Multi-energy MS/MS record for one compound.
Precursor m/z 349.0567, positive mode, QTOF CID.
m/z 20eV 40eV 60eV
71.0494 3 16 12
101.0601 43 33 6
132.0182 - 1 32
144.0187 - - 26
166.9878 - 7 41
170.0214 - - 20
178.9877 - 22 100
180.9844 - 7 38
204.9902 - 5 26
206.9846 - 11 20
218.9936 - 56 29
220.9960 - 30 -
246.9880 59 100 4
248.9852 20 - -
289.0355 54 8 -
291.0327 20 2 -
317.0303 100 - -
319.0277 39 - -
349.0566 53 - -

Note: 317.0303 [C13H9ClF3N2O2+] is the top peak at low CE, replaced by 178.9877 [C7H3ClF3+] once the energy is high.
Name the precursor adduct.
[M+H]+
Label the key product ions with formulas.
317.0303 C13H9ClF3N2O2+; 289.0355 C12H9ClF3N2O+; 246.9880 C9H3ClF3N2O+; 218.9936 C8H3ClF3N2+; 178.9877 C7H3ClF3+; 144.0187 C7H3F3+; 101.0601 C5H9O2+; 71.0494 C4H7O+
Formula:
C14H12ClF3N2O3
In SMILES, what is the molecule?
COC1(c2nnc(-c3ccc(C(F)(F)F)cc3Cl)o2)CCOC1
